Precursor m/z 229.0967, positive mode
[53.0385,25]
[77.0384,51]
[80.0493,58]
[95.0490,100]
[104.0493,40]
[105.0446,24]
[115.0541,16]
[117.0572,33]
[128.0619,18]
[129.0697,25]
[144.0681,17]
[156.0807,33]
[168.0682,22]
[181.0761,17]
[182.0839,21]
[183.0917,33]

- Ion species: [M+H]+
- So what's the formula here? C13H12N2O2
- Which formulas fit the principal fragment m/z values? 183.0917 C12H11N2+, 156.0807 C11H10N+, 105.0446 C6H5N2+, 77.0384 C6H5+, 53.0385 C4H5+
- Do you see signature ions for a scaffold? 77.0384 = phenyl
- Connectivity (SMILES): n1cc(C2CC2C(=O)O)cn1-c1ccccc1
- MS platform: Orbitrap ID-X
- Energy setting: 60% (normalized)
